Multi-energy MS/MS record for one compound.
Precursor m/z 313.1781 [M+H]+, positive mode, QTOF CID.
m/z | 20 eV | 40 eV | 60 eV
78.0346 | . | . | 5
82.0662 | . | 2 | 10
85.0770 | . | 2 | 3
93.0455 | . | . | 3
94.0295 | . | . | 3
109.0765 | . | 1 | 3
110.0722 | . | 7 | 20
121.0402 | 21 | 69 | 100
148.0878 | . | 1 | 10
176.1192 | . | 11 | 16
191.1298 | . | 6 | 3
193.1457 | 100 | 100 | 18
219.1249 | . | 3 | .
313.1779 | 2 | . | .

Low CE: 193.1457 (C10H17N4+) most intense. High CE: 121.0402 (C6H5N2O+) most intense.
Question: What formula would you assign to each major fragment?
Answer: 193.1457 C10H17N4+; 176.1192 C10H14N3+; 121.0402 C6H5N2O+; 110.0722 C5H8N3+; 82.0662 C5H8N+
Question: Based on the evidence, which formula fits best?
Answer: C16H20N6O
Question: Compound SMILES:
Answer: O=C(Nc1cccnc1)N1CCC(c2nnc3n2CCC3)CC1
